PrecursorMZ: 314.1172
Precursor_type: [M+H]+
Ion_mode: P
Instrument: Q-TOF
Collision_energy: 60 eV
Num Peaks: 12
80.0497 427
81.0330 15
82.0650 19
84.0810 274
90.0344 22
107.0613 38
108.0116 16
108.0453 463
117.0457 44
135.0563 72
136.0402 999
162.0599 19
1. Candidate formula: C13H19N3O4S
2. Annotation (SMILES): Cc1ccc(C(=O)NC2CCCN(S(C)(=O)=O)C2)c(=O)[nH]1
